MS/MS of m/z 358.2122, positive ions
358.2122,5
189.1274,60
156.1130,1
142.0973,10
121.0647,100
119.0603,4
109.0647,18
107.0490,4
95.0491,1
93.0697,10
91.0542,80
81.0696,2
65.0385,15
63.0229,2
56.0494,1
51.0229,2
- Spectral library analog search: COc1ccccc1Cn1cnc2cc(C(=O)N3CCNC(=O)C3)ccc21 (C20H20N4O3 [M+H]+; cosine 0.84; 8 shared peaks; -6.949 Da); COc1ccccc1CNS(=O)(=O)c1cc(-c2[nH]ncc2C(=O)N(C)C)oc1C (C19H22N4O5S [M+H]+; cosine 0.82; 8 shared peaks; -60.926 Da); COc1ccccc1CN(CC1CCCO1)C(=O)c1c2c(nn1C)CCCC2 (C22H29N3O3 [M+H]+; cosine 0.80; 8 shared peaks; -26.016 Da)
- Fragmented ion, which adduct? [M+H]+
- Formula: C20H27N3O3
- Structure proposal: COc1ccccc1C1(C(=O)N2CCN3C(=O)NCC3C2)CCCCC1
- Instrument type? Orbitrap ID-X, MSn scans merged into one pseudo-MS2
- CE: merged NCE 15/20/40/60
